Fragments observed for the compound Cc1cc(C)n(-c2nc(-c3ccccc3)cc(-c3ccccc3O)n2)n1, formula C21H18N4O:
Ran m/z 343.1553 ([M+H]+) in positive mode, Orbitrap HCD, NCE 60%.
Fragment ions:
5 to 30% | 103.054 122.071 129.044 205.065 300.126 302.129
over 30% | 104.049 144.044 219.092 [C15H11N2+] 247.087 [C16H11N2O+] 299.118 343.155 [C21H19N4O+]
